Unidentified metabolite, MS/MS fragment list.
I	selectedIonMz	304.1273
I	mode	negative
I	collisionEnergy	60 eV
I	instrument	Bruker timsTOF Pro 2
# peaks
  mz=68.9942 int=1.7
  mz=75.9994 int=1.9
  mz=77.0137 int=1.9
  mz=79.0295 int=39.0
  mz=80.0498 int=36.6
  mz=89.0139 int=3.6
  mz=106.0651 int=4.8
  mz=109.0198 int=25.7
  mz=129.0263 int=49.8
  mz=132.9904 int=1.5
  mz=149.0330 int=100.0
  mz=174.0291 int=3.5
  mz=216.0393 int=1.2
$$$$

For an [M-H]- ion, the uncharged species has mass 304.1273 + 1.0073 = 305.1346 Da.
Formula: C13H18F3N3O2, -1.8 ppm, RDBE 5 (one of 26 candidates at 10 ppm).
Which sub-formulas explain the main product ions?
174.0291 C6H3F3N3-, loss of C7H14O2
149.0330 C5H4F3N2-, loss of C8H13NO2
129.0263 C5H3F2N2-, loss of C8H14FNO2
109.0198 C5H2FN2-, loss of C8H15F2NO2
106.0651 C7H8N-, loss of C6H9F3N2O2
89.0139 C5HN2-, loss of C8H16F3NO2
80.0498 C5H6N-, loss of C8H11F3N2O2
79.0295 C4H3N2-, loss of C9H14F3NO2
Interpreted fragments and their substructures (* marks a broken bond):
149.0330 *c1[nH]nc(C(F)(F)F)c1C
80.0498 *C1CC(N(*)C)C1
79.0295 *c1n[nH]c(*)c1C
It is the C13H18F3N3O2 compound drawn as CCOC1CC(N(C)C(=O)c2[nH]nc(C(F)(F)F)c2C)C1.
